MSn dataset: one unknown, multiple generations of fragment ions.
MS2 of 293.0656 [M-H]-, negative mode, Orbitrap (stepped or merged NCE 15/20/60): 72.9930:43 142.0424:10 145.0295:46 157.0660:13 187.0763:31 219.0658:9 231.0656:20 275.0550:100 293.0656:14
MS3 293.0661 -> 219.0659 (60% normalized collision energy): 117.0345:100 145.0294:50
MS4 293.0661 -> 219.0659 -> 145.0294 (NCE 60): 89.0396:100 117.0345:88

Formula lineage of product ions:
C14H13O7- -(C2H2O3)-> C12H11O4- -(C3H6O2)-> C9H5O2-
Q: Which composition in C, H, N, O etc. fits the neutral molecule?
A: C14H14O7
Q: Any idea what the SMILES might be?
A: COc1cc(OC)c2c(=O)oc(CC(O)C(=O)O)cc2c1
Q: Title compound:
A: 3-(6,8-Dimethoxy-1-oxoisochromen-3-yl)-2-hydroxypropanoic acid
